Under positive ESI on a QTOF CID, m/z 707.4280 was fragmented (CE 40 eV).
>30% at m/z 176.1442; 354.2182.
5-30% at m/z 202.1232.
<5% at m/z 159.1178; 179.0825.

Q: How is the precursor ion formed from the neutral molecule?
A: [2M+H]+
Q: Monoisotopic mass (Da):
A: 353.2103
Q: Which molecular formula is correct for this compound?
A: C21H27N3O2
Q: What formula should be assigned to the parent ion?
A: C42H55N6O4+
Q: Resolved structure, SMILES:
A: C(N)(=O)c1c(C)[nH]c(C(=O)N2C(C)CC(c3ccccc3)C2C)c1CC
